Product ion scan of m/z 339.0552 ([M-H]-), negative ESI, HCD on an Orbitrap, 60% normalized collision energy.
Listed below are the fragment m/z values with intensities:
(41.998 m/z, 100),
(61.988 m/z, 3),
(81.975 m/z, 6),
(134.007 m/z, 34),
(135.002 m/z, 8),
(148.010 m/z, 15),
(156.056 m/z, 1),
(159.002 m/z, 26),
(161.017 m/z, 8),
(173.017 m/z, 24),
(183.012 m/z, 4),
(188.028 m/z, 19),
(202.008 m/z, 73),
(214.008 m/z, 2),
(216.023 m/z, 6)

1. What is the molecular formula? C16H12N4O3S
2. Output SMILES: O=C(Cn1cnc2c(sc3ncccc32)c1=O)NCc1ccco1
